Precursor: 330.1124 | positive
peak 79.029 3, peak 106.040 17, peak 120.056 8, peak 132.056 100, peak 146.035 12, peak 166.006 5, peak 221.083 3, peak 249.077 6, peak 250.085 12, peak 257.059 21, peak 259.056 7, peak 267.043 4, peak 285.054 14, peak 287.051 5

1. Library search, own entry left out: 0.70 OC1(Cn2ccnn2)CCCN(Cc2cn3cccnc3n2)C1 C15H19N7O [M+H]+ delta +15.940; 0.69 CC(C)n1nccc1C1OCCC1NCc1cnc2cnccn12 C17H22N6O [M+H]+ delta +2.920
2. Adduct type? [M+H]+
3. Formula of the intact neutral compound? C16H16ClN5O
4. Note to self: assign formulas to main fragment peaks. 285.054 C14H10ClN4O+, 257.059 C13H10ClN4+, 249.077 C14H9N4O+, 132.056 C7H6N3+, 120.056 C6H6N3+
5. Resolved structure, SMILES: c1(C(=O)NCC)cc(Cl)ccc1NCc1cn2cccnc2n1
6. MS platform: Bruker timsTOF Pro 2
7. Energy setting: 40 eV
8. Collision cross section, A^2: 176.8
